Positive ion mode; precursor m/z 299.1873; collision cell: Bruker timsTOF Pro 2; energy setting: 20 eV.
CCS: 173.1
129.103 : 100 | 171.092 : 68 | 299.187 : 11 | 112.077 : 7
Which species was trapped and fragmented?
[M+H]+
Neutral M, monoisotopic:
298.1794
Formula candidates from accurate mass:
C17H22N4O (+2.2 ppm), C12H22F4N4 (+6.6 ppm), C10H19FN10 (+7.4 ppm); 17 CHNOPSFCl formulas within 10 ppm
Candidate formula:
C17H22N4O
Which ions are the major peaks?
171.092 C11H11N2+; 129.103 C6H13N2O+; 112.077 C6H10NO+
Any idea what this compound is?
2-(1-{[5-(3-methylphenyl)-1H-pyrazol-4-yl]methyl}pyrrolidin-3-yl)acetamide
Structure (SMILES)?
Cc1cccc(-c2[nH]ncc2CN2CCC(CC(N)=O)C2)c1
